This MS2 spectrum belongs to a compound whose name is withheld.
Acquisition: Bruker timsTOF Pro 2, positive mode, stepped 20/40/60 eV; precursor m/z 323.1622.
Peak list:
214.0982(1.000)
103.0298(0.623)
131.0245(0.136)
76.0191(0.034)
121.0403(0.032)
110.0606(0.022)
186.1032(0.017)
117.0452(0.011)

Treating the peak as [M+H]+ leaves a neutral of 323.1622 - 1.0073 = 322.1549 Da.
Only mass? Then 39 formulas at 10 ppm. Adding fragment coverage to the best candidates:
C14H19FN6O2 -1.3 ppm, 100%
C17H18N6O +2.2 ppm, 100%
C15H23N4O2P -2.9 ppm, 100%
C16H22N2O5 +6.4 ppm, 100%
C14H22N6OS -8.2 ppm, 100%
Equally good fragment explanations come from C17H18N6O and C16H22N2O5. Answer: C17H18N6O, with +2.2 ppm error and RDBE 12.
Product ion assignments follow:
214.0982 C12H12N3O+, loss of C5H7N3
131.0245 C7H3N2O+, loss of C10H16N4
121.0403 C6H5N2O+, loss of C11H14N4
103.0298 C6H3N2+, loss of C11H16N4O
76.0191 C5H2N+, loss of C12H17N5O
Putative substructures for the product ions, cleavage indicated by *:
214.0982 *CC1CCCN1C(=O)c1ccc(C#N)cn1
131.0245 *C(=O)c1ccc(C#N)cn1
103.0298 *c1ccc(C#N)cn1
76.0191 *c1ccc(*)nc1
Verdict: N1(C(=O)c2ccc(C#N)cn2)CCCC1Cn1cc(C2CC2)nn1 (formula C17H18N6O).
